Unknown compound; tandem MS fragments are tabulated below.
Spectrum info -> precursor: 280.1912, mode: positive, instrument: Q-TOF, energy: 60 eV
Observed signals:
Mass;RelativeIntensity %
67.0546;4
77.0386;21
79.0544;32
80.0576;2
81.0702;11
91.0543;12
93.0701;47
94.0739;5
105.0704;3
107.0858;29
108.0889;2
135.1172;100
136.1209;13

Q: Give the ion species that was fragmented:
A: [M+H]+
Q: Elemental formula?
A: C16H25NO3
Q: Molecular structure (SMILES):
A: C1C2CC3CC1CC(C(=O)NC(C(=O)O)C(C)C)(C3)C2
